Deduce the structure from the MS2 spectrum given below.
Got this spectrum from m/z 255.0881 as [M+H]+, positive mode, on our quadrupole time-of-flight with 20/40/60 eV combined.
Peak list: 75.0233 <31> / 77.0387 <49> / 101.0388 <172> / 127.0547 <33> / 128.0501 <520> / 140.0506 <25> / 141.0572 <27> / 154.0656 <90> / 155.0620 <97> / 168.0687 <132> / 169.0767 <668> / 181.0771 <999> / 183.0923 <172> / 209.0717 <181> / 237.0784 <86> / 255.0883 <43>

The [M+H]+ assignment implies a neutral mass of 255.0881 - 1.0073 = 254.0808 Da.
10 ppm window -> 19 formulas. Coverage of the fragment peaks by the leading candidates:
C13H10N4O2 +1.8 ppm, 95%
C10H11FN4O3 -2.7 ppm, 65%
C8H10F4N4O +6.9 ppm, 26%
Going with C13H10N4O2 here - most fragments fit it, +1.8 ppm off, RDBE 11.
Product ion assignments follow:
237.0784 C13H9N4O+, loss of water (H2O)
128.0501 C9H6N+, loss of C4H5N3O2
77.0387 C6H5+, loss of C7H6N4O2; phenyl
Correct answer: Cc1c(C(=O)O)nnn1-c1cccc2cccnc12 with formula C13H10N4O2
